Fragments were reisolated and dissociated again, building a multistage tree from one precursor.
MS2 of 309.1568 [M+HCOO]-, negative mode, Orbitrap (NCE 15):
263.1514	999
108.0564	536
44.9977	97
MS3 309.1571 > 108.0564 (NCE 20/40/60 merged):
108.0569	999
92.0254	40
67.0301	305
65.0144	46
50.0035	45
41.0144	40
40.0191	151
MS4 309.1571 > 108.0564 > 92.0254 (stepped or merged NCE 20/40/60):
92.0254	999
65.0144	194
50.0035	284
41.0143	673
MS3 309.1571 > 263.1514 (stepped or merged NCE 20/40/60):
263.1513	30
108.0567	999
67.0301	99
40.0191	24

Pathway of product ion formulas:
C14H21N4O4- -(C9H15NO4)-> C5H6N3- -(CH4)-> C4H2N3-
C14H21N4O4- -(CH2O2)-> C13H19N4O2-
1. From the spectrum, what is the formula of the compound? C13H20N4O2
2. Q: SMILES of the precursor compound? Cc1nccc(NC(=O)NC(C)C2CCOCC2)n1
